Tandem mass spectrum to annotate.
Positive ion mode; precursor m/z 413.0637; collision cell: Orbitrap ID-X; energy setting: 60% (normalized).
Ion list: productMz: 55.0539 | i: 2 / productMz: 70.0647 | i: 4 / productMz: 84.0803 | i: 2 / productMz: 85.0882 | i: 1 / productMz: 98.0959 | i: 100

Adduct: [M+H]+
Precursor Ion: C16H22BrN4O2S+
Formula: C16H21BrN4O2S
Groups: amide; tertiary amine; benzene ring; piperidine; aryl bromide
Smiles: O=C(CCN1CCCCC1)NNC(=S)NC(=O)c1ccc(Br)cc1
